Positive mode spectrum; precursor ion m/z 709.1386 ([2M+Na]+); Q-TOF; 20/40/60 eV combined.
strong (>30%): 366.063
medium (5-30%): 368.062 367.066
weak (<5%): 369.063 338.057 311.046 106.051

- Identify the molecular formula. C15H13N5O3S
- What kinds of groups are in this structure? amide, benzene ring, thiazole
- What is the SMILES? Cc1c(NC(=O)c2csc(-c3ccc4c(c3)OCO4)n2)nnn1C
